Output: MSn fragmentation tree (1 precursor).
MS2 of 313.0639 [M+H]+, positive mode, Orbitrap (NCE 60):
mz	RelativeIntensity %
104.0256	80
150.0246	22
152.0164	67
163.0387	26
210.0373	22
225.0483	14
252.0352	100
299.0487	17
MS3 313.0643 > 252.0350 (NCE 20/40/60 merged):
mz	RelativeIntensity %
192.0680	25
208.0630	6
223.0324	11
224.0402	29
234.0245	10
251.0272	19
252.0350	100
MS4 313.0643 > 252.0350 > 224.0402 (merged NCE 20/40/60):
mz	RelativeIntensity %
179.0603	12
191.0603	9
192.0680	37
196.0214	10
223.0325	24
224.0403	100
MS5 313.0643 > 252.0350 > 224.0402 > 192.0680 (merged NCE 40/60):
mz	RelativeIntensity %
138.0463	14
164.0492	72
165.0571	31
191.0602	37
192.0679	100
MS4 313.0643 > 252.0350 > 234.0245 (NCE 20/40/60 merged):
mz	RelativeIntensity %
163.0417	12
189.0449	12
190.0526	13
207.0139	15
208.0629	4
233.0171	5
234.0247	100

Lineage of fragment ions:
C16H13N2O3S+ -(C2H5O2)-> C14H8N2OS+ -(CO)-> C13H8N2S+ -(S)-> C13H8N2+
C16H13N2O3S+ -(C2H5O2)-> C14H8N2OS+ -(H2O)-> C14H6N2S+
1. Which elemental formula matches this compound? C16H12N2O3S
2. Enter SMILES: c1cc2scnc2cc1NC(=O)c1ccc(C(=O)OC)cc1
